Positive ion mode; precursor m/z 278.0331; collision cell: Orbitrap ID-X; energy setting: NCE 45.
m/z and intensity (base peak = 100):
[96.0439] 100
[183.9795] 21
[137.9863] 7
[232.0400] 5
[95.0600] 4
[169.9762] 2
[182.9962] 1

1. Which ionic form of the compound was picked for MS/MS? [M+H]+
2. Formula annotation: C12H8ClN3O3
3. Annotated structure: O=C(Nc1ccncc1)c1cc([N+](=O)[O-])ccc1Cl
